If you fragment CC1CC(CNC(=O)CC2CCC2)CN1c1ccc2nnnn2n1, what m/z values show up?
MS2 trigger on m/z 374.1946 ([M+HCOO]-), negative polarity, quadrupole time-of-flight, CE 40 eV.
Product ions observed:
+++ above 30% of base peak at m/z 112.0763, 147.0928, 176.1197, 328.1866.
++ 5-30% at m/z 119.0600, 148.0893, 231.0055, 328.1960.
CCS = 193.1
